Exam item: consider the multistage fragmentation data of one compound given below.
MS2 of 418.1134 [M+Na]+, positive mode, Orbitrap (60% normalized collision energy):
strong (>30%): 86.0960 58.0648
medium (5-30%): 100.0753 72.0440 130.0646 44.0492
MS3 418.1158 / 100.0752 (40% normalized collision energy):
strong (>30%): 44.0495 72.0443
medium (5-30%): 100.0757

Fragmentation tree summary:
C18H22ClN3NaO5+, minus C13H12ClN2NaO4 gives C5H10NO+
Question: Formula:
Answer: C18H22ClN3O5
Question: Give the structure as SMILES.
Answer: C(=O)(NCCc1c[nH]c2ccc(Cl)cc12)NC(CCC(=O)OC)C(=O)OC
